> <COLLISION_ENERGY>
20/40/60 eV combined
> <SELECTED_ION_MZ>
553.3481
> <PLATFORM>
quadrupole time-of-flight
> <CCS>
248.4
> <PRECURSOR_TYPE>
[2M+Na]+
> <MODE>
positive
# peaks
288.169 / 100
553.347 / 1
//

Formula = C14H23N3O2
